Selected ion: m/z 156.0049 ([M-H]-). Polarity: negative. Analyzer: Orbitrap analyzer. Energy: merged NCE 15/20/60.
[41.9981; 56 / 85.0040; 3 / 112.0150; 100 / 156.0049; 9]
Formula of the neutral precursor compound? C4H3N3O4
Interpreted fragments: 112.0150 C3H2N3O2-, 41.9981 CNO-
Diagnostic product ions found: 41.9981 = cyanate
Structure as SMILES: O=C(O)c1nc(=O)[nH]c(=O)[nH]1
Q: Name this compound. Oxonic Acid
